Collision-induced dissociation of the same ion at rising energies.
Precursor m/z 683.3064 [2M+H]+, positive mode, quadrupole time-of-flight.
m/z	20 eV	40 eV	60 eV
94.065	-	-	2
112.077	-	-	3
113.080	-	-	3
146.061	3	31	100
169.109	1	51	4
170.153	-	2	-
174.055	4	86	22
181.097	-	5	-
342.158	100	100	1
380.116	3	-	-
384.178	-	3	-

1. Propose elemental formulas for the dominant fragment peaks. 174.055 C10H8NO2+, 169.109 C7H13N4O+, 146.061 C9H8NO+
2. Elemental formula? C17H19N5O3
3. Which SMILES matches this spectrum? COC1CN(C(=O)CN2Cc3ccccc3C2=O)CC1c1c[nH]nn1
